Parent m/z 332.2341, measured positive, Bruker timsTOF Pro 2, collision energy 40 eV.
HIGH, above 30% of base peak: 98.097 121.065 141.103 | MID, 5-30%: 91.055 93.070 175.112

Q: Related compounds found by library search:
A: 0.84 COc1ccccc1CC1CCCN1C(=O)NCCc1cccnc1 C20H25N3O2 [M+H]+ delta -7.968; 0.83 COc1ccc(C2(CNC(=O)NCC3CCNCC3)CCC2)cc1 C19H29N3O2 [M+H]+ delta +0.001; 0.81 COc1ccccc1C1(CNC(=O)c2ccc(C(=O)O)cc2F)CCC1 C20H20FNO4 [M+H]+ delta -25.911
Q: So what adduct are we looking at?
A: [M+H]+
Q: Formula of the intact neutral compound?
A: C19H29N3O2
Q: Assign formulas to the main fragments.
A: 175.112 C12H15O+, 141.103 C7H13N2O+, 121.065 C8H9O+, 98.097 C6H12N+, 93.070 C7H9+, 91.055 C7H7+
Q: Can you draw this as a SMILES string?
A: COc1ccccc1C1(CNC(=O)NCC2CCNCC2)CCC1
Q: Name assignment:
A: 3-{[1-(2-methoxyphenyl)cyclobutyl]methyl}-1-[(piperidin-4-yl)methyl]urea
